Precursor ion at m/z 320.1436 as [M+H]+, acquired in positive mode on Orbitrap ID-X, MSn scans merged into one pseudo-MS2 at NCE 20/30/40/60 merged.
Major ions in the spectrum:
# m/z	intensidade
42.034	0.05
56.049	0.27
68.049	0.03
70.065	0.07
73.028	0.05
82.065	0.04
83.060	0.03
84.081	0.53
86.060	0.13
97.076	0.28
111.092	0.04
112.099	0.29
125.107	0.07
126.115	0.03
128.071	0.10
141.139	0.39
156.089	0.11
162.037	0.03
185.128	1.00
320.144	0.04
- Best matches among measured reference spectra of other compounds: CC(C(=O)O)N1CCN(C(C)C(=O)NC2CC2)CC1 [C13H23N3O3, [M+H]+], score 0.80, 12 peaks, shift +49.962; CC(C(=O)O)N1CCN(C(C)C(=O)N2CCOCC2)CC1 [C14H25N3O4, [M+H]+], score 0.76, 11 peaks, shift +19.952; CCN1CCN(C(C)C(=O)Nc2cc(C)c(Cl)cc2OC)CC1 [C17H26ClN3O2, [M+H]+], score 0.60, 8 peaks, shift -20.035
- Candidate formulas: C12H24ClF2NO4 (+0.4 ppm), C8H23ClFN7OS (+1.8 ppm), C13H19F6NO (-2.4 ppm), C16H21N3O2S (+2.7 ppm); 21 CHNOPSFCl formulas within 5 ppm
- Neutral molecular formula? C16H21N3O2S
- Annotate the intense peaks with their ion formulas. 185.128 C9H17N2O2+; 156.089 C7H12N2O2+; 141.139 C8H17N2+; 112.099 C6H12N2+; 97.076 C5H9N2+; 86.060 C4H8NO+; 84.081 C5H10N+; 56.049 C3H6N+
- Deduced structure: CC(c1nc2ccccc2s1)N1CCN(CCC(=O)O)CC1
